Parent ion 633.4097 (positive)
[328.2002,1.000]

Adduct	[2M+Na]+
Neutral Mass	305.2103
Formula	C17H27N3O2
Fragments	328.2002 C17H27N3NaO2+
Instrument	Bruker timsTOF Pro 2
Collision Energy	60 eV
Ccs	267.1
